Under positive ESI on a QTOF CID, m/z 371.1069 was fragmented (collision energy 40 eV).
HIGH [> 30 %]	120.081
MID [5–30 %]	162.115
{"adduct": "[M+H]+", "candidate_formulas": "C17H12F2N6O2 (+1.7 ppm), C10H19ClN6O7 (-2.0 ppm), C19H18N2O4S (+2.4 ppm), C17H15FN6OS (-4.3 ppm), C12H20F5O5P (+7.5 ppm); 137 CHNOPSFCl formulas within 10 ppm", "formula": "C19H18N2O4S", "fragments": "162.115 C10H14N2+; 120.081 C8H10N+", "smiles": "C1CN(S(=O)(=O)c2ccc3oc(=O)ccc3c2)CCN1c1ccccc1", "name": "6-[(4-phenylpiperazin-1-yl)sulfonyl]-2H-chromen-2-one"}
